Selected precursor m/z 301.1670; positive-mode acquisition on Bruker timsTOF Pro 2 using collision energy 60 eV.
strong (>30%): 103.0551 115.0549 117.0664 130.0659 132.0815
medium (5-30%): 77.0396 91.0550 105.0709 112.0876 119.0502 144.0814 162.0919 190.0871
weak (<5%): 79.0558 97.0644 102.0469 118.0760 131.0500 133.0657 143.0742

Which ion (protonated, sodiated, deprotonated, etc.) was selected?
[M+H]+
Which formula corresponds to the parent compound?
C16H20N4O2
Inferred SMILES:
CCc1nnc(CN2Cc3ccccc3C(C(=O)O)C2)n1C
Identity:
2-[(5-ethyl-4-methyl-4H-1,2,4-triazol-3-yl)methyl]-1,2,3,4-tetrahydroisoquinoline-4-carboxylic acid
